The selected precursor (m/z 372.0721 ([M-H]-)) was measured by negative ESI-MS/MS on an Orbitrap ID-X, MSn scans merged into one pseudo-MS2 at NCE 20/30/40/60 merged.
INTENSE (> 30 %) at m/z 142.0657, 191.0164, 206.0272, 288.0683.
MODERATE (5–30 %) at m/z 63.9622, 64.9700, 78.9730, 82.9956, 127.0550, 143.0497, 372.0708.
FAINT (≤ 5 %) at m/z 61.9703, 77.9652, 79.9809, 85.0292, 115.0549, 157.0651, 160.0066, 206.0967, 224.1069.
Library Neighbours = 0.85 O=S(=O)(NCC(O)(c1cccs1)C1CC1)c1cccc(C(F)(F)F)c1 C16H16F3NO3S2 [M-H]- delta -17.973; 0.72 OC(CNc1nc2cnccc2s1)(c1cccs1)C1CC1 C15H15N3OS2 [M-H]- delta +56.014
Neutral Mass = 373.0806
Formula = C19H19NO3S2
Fragments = 206.0272 C10H8NO2S-, 191.0164 C10H7O2S-, 64.9700 HO2S-
Smiles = O=S(=O)(NCC(O)(c1cccs1)C1CC1)c1cccc2ccccc12
